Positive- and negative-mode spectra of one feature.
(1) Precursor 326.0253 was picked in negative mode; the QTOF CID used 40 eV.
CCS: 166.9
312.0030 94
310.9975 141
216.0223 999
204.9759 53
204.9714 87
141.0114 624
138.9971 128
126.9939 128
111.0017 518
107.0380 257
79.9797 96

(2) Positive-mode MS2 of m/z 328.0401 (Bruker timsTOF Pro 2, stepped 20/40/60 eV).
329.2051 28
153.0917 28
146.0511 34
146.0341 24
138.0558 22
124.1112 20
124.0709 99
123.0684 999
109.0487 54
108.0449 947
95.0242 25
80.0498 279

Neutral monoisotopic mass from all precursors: 327.0326 from 326.0253 as [M-H]-; 327.0328 from 328.0401 as [M+H]+.
Predicted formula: C14H14ClNO4S. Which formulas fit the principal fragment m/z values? from the [M-H]- precursor, 141.0114 C7H6ClO-, 138.9971 C7H4ClO-, 126.9939 C6H4ClO-, 111.0017 C6H4Cl-, 107.0380 C6H5NO-. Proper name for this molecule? 5-chloro-2-methoxy-N-(2-methoxyphenyl)benzene-1-sulfonamide. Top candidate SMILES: COc1ccccc1NS(=O)(=O)c1cc(Cl)ccc1OC.
